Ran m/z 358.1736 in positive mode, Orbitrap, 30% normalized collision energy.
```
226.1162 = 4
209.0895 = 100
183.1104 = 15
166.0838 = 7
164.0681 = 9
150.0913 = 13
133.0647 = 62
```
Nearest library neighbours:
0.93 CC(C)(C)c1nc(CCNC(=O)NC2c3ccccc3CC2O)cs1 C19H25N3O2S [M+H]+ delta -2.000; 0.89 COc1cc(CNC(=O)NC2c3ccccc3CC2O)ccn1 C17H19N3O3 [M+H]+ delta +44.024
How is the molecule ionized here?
[M+H]+
Provide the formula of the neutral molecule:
C17H22F3N3O2
Structure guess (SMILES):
O=C(NCC1CCN(CC(F)(F)F)C1)NC1c2ccccc2CC1O
